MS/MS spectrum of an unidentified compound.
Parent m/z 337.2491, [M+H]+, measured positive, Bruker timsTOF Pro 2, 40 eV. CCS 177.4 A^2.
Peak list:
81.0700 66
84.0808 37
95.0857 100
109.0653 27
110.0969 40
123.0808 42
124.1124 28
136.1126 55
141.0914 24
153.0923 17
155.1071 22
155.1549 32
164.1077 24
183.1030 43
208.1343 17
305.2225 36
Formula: C19H32N2O3
Name: methyl 2-(1-{2-oxo-2-[4-(pyrrolidin-1-yl)piperidin-1-yl]ethyl}cyclopentyl)acetate
Smiles: COC(=O)CC1(CC(=O)N2CCC(N3CCCC3)CC2)CCCC1
